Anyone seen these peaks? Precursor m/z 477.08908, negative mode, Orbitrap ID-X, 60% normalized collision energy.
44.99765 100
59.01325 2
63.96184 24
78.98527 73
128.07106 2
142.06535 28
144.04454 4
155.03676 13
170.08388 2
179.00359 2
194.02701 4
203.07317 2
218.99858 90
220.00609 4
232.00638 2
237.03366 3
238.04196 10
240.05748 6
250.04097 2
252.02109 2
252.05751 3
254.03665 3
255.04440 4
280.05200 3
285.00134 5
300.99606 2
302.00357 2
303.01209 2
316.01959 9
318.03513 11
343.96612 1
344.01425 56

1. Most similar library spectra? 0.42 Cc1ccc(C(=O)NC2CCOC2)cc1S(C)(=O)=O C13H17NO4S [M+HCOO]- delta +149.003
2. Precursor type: [M+HCOO]-
3. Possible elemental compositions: C21H21ClN2O4S (-0.4 ppm), C12H23F3O11S (-1.0 ppm), C10H21Cl2F3N6O5 (+1.4 ppm), C10H17F5N4O9 (-1.6 ppm), C24H20ClF3S (-4.1 ppm); 155 CHNOPSFCl formulas within 5 ppm
4. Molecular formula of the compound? C21H21ClN2O4S
5. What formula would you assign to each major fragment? 344.01425 C17H11ClNO3S-, 318.03513 C16H13ClNO2S-, 316.01959 C16H11ClNO2S-, 240.05748 C15H11ClN-, 238.04196 C15H9ClN-, 78.98527 CH3O2S-, 63.96184 O2S-
6. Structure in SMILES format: O=C(CS(=O)(=O)c1cn(Cc2ccc(Cl)cc2)c2ccccc12)N1CCOCC1
